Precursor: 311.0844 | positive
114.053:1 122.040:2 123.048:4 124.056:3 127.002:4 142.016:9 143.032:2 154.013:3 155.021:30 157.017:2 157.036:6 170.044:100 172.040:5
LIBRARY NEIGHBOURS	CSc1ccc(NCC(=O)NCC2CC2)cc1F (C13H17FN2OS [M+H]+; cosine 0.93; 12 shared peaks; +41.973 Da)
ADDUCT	[M+H]+
CANDIDATE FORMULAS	C9H16ClFN6OS (-2.5 ppm), C12H14F4N2OS (+2.7 ppm), C10H14N8S2 (-3.7 ppm), C14H13ClF2N4 (-8.2 ppm); 69 CHNOPSFCl formulas within 10 ppm
FORMULA	C12H14F4N2OS
FRAGMENTS	170.044 C8H9FNS+, 127.002 C6H4FS+, 123.048 C7H6FN+
SMILES	CSc1ccc(NCC(=O)N(C)CC(F)(F)F)cc1F
INSTRUMENT	Bruker timsTOF Pro 2
COLLISION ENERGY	40 eV
CCS	168.2
